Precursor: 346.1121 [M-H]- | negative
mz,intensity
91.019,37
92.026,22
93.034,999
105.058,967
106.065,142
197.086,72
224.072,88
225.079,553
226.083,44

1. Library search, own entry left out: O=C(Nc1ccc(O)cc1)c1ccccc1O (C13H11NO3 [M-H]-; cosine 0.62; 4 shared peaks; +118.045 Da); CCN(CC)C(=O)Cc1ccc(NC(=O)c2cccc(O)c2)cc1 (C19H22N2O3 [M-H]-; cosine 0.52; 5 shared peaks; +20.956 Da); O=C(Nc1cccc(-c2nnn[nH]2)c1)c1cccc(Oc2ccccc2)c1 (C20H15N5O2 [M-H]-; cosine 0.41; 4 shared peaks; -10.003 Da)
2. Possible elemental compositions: C18H21NO4S (+0.7 ppm), C21H18ClN3 (+1.3 ppm), C17H19FN3O2P (-1.5 ppm), C19H14FN5O (+3.3 ppm), C9H22ClN5O7 (-4.0 ppm); 69 CHNOPSFCl formulas within 10 ppm
3. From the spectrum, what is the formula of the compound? C18H21NO4S
4. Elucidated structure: CC(C)(C)S(=O)(=O)Cc1cccc(NC(=O)c2ccccc2O)c1
5. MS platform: Bruker timsTOF Pro 2
6. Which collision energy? 60 eV
7. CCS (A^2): 259.2
